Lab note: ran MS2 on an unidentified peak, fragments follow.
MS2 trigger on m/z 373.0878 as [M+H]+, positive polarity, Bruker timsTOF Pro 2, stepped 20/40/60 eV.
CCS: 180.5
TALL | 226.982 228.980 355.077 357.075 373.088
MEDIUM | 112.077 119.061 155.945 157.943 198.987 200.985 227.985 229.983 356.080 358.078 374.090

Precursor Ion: C14H22BrN4O3+
Fragments: 355.077 C14H20BrN4O2+, 226.982 C8H8BrN2O+, 119.061 C7H7N2+
Neutral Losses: H2O (water) to 355.077
Formula: C14H21BrN4O3
Rdbe: 6
Groups: amide; alcohol; secondary amine; pyridine; morpholine; aryl bromide
Smiles: N(C)(C)c1ncc(Br)cc1C(=O)NCC1(CO)COCCN1
